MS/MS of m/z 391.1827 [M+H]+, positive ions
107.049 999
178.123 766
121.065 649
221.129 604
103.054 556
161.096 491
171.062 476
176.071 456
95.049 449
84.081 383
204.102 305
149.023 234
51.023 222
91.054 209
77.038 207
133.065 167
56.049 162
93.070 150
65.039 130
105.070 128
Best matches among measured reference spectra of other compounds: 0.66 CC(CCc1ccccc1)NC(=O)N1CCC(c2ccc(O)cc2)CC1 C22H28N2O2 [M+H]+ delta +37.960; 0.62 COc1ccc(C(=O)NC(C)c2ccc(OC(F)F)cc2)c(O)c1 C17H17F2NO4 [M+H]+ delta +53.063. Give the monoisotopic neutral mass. 390.1755. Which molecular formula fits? C21H24F2N2O3. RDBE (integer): 10. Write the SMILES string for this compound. CC(NC(=O)N1CCC(c2ccc(O)cc2)CC1)c1cccc(OC(F)F)c1. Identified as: N-{1-[3-(difluoromethoxy)phenyl]ethyl}-4-(4-hydroxyphenyl)piperidine-1-carboxamide. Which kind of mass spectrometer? Orbitrap ID-X, MSn scans merged into one pseudo-MS2. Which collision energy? stepped or merged NCE 20/30/40/60.
